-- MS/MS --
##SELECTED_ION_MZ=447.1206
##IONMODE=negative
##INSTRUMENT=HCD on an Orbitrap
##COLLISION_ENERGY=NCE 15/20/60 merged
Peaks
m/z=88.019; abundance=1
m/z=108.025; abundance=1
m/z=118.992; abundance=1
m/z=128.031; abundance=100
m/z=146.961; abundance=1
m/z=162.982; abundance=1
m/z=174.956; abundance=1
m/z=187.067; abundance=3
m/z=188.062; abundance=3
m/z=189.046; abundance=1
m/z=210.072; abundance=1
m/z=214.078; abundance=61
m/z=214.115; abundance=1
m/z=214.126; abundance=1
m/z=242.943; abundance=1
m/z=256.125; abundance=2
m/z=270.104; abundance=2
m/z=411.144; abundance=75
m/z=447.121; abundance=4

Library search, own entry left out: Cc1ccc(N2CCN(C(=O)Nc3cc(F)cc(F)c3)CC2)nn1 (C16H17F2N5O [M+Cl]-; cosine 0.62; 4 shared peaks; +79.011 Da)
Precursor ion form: [M+Cl]-
Best-fit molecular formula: C22H19F3N4O
Neutral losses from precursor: ClH (hydrogen chloride) to 411.144
Key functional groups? amide; benzene ring; piperidine; pyrimidine; aryl fluoride
In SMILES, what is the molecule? O=C(Nc1cc(F)cc(F)c1)C1CCCN(c2ccnc(-c3ccc(F)cc3)n2)C1
State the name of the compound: N-(3,5-difluorophenyl)-1-[2-(4-fluorophenyl)pyrimidin-4-yl]piperidine-3-carboxamide
